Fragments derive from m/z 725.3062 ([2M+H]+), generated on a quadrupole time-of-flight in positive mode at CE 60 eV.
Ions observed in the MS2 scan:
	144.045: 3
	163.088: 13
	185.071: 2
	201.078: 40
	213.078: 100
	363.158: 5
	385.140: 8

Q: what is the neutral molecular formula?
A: C19H18N6O2
Q: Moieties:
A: amide, aniline nitrogen, benzene ring, pyrimidine
Q: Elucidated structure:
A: CC(=O)Nc1ccc(NCc2nnc3n(C)c(=O)c4ccccc4n23)cc1
Q: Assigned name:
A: N-{4-[({4-methyl-5-oxo-4H,5H-[1,2,4]triazolo[4,3-a]quinazolin-1-yl}methyl)amino]phenyl}acetamide
